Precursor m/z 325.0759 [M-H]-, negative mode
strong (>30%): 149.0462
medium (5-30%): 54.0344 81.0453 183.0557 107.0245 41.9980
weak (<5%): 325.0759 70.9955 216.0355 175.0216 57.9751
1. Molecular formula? C16H14N4O2S
2. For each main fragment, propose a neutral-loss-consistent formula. 107.0245 C5H3N2O-, 81.0453 C4H5N2-, 41.9980 CNO-
3. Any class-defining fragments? 41.9980 = cyanate
4. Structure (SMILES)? n1(C)nccc1C(=O)Nc1nc(-c2ccccc2)c(C(C)=O)s1
5. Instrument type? Orbitrap ID-X
6. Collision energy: NCE 60
